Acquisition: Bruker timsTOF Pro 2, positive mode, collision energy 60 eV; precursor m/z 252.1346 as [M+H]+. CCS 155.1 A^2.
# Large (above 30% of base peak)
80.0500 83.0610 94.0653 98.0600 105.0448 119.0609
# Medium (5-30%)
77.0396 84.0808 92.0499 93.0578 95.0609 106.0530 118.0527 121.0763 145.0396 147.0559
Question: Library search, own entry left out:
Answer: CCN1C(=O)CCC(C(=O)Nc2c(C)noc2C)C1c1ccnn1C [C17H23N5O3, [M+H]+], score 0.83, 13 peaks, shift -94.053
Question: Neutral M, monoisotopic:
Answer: 251.1270
Question: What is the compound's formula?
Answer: C12H17N3O3
Question: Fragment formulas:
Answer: 105.0448 C6H5N2+, 83.0610 C4H7N2+, 80.0500 C5H6N+
Question: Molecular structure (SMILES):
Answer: CCN1C(=O)CCC(C(=O)O)C1c1ccnn1C
